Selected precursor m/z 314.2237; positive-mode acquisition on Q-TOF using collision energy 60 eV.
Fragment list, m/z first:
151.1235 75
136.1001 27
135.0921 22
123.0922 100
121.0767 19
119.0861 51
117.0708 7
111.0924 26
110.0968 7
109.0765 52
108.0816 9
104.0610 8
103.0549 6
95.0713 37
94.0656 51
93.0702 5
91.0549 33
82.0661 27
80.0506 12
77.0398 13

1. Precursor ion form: [M+H]+
2. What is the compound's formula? C19H27N3O
3. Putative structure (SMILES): Cc1ccc(C)c(CC(=O)NC(C)Cc2c(C)nn(C)c2C)c1
4. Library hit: 2-(2,5-dimethylphenyl)-N-[1-(1,3,5-trimethyl-1H-pyrazol-4-yl)propan-2-yl]acetamide
